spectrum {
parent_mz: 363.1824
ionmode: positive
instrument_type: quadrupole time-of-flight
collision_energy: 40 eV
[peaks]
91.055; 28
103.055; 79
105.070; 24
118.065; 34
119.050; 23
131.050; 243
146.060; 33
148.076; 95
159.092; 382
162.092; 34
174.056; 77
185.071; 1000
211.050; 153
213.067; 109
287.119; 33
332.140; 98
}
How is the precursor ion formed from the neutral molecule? [M+H]+. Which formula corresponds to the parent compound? C21H22N4O2. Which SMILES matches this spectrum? c1(-c2ccccc2)nn(C)cc1C(=O)NCCc1cccc(C(=O)NC)c1.
